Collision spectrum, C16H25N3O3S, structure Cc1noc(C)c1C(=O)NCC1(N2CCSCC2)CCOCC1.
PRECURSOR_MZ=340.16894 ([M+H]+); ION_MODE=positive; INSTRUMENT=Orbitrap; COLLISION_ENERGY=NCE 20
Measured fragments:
97.06473 14 C6H9O+
104.05282 20 C4H10NS+
124.03940 4 C6H6NO2+
149.06044 5
175.08745 15 C10H11N2O+
207.11351 6 C11H15N2O2+
237.12429 70 C12H17N2O3+
340.16888 100 C16H26N3O3S+
